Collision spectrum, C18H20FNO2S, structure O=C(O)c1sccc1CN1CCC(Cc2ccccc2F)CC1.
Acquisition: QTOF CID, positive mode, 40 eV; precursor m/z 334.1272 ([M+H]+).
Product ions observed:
w ≤ 5 %:
334.1282 [C18H21FNO2S+]; 316.1176 [C18H19FNOS+]; 82.0660 [C5H8N+]; 138.9852 [C6H3O2S+]
m 5–30 %:
125.0060 [C6H5OS+]; 194.1344 [C12H17FN+]; 85.0112 [C4H5S+]; 192.1189 [C12H15FN+]; 97.0113
s > 30 %:
141.0010 [C6H5O2S+]
CCS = 178.6
